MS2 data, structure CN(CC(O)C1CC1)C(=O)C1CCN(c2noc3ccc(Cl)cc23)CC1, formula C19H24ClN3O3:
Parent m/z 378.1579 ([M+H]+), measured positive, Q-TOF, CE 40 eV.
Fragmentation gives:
              m/z RelativeIntensity        Annotation
          80.0507                 2            C5H6N+
          82.0662                12            C5H8N+
          83.0738                 5            C5H9N+
          98.0976                 7           C6H12N+
         110.0607                 2           C6H8NO+
         152.9984                 3
         154.0064                13         C7H5ClNO+
         181.0171               100        C8H6ClN2O+
         194.0375                 2        C10H9ClNO+
         195.0452                 4
         207.0330                14       C10H8ClN2O+
         233.0476                 3      C12H10ClN2O+
         234.0556                 4
         235.0644                65      C12H12ClN2O+
         245.0482                 2      C13H10ClN2O+
         263.0593                25     C13H12ClN2O2+
